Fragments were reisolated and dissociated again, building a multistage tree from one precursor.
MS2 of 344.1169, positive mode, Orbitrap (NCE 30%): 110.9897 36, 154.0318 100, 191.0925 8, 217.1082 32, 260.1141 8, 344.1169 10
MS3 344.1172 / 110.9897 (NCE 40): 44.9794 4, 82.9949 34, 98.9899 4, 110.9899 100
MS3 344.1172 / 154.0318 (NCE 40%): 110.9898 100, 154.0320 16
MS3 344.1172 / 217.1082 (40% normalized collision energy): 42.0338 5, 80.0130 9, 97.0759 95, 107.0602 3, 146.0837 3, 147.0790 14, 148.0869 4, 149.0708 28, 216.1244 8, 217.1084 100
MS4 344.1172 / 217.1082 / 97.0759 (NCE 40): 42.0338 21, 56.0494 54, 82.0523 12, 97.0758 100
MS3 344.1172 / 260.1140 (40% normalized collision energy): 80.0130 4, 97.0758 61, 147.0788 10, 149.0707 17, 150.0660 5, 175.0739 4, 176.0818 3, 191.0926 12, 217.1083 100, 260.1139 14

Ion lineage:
C16H18N5O2S+, minus C11H15N5O gives C5H3OS+
C16H18N5O2S+, minus C9H10N4O gives C7H8NOS+
C16H18N5O2S+, minus C5H5NOS gives C11H13N4O+, minus C6H4N2O gives C5H9N2+
C16H18N5O2S+, minus C4H4S gives C12H14N5O2+
1. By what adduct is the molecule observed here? [M+H]+
2. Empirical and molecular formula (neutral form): C16H17N5O2S
3. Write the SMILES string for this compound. Cc1cc(C)n(-c2ccc(=O)n(CCNC(=O)c3cccs3)n2)n1
